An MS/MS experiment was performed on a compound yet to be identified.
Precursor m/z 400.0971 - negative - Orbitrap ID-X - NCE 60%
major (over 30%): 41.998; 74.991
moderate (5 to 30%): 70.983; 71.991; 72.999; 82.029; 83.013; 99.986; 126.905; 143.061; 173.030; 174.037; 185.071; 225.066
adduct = [M-H]-
formula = C19H19N3O5S
class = Amino acids, peptides, and analogues
groups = carboxylic acid; amide; lactam; thioether; benzene ring
smiles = n1oc(C)c(C(=O)NC2C(=O)N3C2SC(C)(C)C3C(=O)O)c1-c1ccccc1
name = oxacillin
